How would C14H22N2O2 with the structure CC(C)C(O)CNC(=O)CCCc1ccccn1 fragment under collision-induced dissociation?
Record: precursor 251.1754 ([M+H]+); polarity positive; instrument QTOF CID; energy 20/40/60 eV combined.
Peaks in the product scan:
78.0338 : 64 <C5H4N+>, 92.0496 : 255 <C6H6N+>, 106.0653 : 35 <C7H8N+>, 118.0651 : 35 <C8H8N+>, 120.0813 : 935 <C8H10N+>, 148.0765 : 999 <C9H10NO+>, 233.1656 : 43 <C14H21N2O+>, 251.1757 : 80 <C14H23N2O2+>
CCS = 161.9
